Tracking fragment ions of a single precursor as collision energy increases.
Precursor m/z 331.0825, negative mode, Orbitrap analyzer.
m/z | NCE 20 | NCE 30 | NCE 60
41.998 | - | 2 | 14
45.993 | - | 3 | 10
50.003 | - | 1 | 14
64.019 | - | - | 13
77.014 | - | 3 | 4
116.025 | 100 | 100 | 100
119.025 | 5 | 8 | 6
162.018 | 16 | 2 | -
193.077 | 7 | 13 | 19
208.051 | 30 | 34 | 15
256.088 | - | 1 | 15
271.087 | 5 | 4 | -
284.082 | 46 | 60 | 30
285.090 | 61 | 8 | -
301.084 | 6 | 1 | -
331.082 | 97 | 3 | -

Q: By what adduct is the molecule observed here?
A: [M-H]-
Q: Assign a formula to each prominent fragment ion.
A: 285.090 C18H11N3O-, 284.082 C18H10N3O-, 256.088 C17H10N3-, 208.051 C12H6N3O-, 162.018 C6H2N4O2-, 116.025 C6H2N3-, 45.993 NO2-
Q: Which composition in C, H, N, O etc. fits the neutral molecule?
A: C18H12N4O3
Q: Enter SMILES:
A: O=[N+]([O-])c1ccc(Nc2ccccc2-c2ccccc2)c2nonc12
Q: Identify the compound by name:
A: 10074-G5
